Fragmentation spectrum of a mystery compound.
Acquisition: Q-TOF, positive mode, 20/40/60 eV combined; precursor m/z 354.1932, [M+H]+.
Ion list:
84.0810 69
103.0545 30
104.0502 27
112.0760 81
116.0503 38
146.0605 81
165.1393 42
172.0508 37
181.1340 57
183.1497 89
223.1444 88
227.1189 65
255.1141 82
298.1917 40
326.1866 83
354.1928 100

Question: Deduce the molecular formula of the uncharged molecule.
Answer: C19H23N5O2
Question: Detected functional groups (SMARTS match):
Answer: amide, benzene ring, piperidine
Question: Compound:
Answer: N-(cyclopropylmethyl)-1-(5-phenyl-1H-1,2,3-triazole-4-carbonyl)piperidine-3-carboxamide
Question: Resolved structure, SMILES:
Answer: O=C(NCC1CC1)C1CCCN(C(=O)c2nn[nH]c2-c2ccccc2)C1
